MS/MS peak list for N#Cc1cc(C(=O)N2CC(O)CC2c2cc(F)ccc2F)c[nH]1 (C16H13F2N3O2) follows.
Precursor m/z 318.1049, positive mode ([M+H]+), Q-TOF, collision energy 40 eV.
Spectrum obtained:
strong (>30%): 119.0247
medium (5-30%): 182.0785 [C10H10F2N+] 165.0514 [C10H7F2+] 145.0452 [C10H6F+] 91.0297
weak (<5%): 86.0607 [C4H8NO+] 127.0367 [C7H5F2+] 162.0721 105.0461
